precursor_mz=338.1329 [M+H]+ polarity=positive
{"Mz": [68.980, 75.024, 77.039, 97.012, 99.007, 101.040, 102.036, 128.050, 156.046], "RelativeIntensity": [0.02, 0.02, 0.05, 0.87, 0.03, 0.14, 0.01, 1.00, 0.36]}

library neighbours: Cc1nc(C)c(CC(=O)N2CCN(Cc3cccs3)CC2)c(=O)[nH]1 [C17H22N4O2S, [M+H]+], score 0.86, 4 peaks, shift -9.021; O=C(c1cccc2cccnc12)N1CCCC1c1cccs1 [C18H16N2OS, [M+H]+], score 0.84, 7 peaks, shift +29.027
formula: C19H19N3OS
diagnostic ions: 77.039 = phenyl
smiles: O=C(c1cccc2cccnc12)N1CCN(Cc2cccs2)CC1
instrument: Bruker timsTOF Pro 2
collision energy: 60 eV
ccs: 178.8
